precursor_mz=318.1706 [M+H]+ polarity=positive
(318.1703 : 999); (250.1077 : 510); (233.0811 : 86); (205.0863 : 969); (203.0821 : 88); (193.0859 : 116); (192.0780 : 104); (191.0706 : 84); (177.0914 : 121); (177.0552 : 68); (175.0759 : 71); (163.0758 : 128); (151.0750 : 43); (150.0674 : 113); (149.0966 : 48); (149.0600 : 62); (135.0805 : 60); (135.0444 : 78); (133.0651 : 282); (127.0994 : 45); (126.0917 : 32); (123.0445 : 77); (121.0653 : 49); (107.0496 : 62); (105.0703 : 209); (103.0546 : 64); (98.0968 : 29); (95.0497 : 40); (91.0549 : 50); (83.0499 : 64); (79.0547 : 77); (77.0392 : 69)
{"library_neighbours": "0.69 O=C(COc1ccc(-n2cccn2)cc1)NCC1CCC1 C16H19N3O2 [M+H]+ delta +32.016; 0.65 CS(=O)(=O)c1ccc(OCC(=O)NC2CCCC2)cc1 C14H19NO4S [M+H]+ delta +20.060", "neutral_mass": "317.1627", "candidate_formulas": "C11H23N7O2S (-0.2 ppm), C18H23NO4 (+1.9 ppm), C13H21F2N5O2 (-9.5 ppm); 26 CHNOPSFCl formulas within 10 ppm", "formula": "C18H23NO4", "precursor_ion": "C18H24NO4+", "rdbe": "8", "groups": "lactone; amide; benzene ring", "smiles": "CC1(C)CC(=O)Oc2ccc(OCC(=O)NC3CCCC3)cc21", "name": "N-cyclopentyl-2-[(4,4-dimethyl-2-oxo-3,4-dihydro-2H-1-benzopyran-6-yl)oxy]acetamide", "instrument": "Bruker timsTOF Pro 2", "collision_energy": "20/40/60 eV combined", "ccs": "189.3"}
